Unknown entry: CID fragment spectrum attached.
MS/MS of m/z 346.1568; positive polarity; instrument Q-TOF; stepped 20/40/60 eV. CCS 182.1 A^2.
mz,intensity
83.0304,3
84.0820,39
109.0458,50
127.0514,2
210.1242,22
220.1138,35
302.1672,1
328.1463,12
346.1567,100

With [M+H]+ as the ion type, we get M = 346.1568 - 1.0073 = 345.1495.
Accurate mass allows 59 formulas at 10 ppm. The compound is C18H20FN3O3 (+1.9 ppm, 10 rings plus double bonds).
Key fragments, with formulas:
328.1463 C18H19FN3O2+, loss of water (H2O)
220.1138 C13H15FNO+, loss of C5H6N2O2
210.1242 C10H16N3O2+, loss of C8H5FO
109.0458 C7H6F+, loss of C11H15N3O3; fluorobenzyl
84.0820 C5H10N+, loss of C13H11FN2O3; tetrahydropyridinium (piperidine type)
Conclusion: 1-{1-[2-(4-fluorophenyl)acetyl]piperidin-4-yl}-5-methyl-1H-pyrazole-4-carboxylic acid, C18H20FN3O3, Cc1c(C(=O)O)cnn1C1CCN(C(=O)Cc2ccc(F)cc2)CC1.
